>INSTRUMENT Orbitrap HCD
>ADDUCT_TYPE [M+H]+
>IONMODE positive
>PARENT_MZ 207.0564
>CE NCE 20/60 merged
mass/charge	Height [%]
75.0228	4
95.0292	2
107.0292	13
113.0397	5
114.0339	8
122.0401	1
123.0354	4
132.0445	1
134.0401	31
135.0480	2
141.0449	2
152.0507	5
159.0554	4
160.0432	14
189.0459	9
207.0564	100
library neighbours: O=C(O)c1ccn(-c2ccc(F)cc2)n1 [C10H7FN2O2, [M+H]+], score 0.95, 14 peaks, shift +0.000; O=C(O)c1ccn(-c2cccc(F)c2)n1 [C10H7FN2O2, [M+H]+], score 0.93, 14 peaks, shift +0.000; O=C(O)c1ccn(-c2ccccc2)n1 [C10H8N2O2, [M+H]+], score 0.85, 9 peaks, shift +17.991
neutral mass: 206.0492
candidate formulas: C10H7FN2O2 (-0.2 ppm), C11H11O2P (-2.6 ppm), C7H11ClF4 (+2.8 ppm), C5H8ClFN6 (+4.0 ppm), C5H10F4N2S (-4.7 ppm); 6 CHNOPSFCl formulas within 5 ppm
formula: C10H7FN2O2
fragments: 189.0459 C10H6FN2O+, 160.0432 C9H5FN2+, 159.0554 C9H7N2O+, 75.0228 C6H3+
rdbe: 8
smiles: O=C(O)c1ccn(-c2ccccc2F)n1
